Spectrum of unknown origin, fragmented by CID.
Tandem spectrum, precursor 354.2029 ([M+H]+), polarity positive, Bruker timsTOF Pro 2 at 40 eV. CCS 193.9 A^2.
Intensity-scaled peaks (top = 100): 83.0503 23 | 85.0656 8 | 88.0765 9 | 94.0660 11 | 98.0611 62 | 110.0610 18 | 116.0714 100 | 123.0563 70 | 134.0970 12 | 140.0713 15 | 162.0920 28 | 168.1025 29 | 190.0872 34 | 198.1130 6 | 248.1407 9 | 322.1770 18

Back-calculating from [M+H]+, 354.2029 - 1.0073 yields a neutral mass of 353.1956 Da.
formula_candidates=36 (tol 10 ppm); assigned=C17H27N3O5; error=+1.6 ppm; rdbe=6
Assigned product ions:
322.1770 C16H24N3O4+, loss of methanol (CH4O)
190.0872 C11H12NO2+, loss of C6H16N2O3
168.1025 C9H14NO2+, loss of C8H14N2O3
123.0563 C6H7N2O+, loss of C11H21NO4
116.0714 C5H10NO2+, loss of C12H18N2O3
98.0611 C5H8NO+, loss of C12H20N2O4
83.0503 C5H7O+, loss of C12H21N3O4
Fragment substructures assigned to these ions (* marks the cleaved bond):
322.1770 *C1(c2nc(C3CCOCC3)no2)CCN(CC(=O)OCC)CC1
168.1025 *C1(*)CCN(CC(=O)OCC)CC1
83.0503 *C1CCOCC1
Everything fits CCOC(=O)CN1CCC(OC)(c2nc(C3CCOCC3)no2)CC1, a C17H27N3O5 molecule.
